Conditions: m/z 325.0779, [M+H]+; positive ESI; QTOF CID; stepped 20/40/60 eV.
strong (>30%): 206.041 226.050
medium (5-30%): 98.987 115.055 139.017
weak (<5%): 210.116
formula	C15H11F3N2O3
fragments	226.050 C13H8NO3+
rdbe	10
groups	amide, nitrile, benzene ring, furan, trifluoromethyl
smiles	N#Cc1cccc(OCc2ccoc2C(=O)NCC(F)(F)F)c1
name	3-[(3-cyanophenoxy)methyl]-N-(2,2,2-trifluoroethyl)furan-2-carboxamide
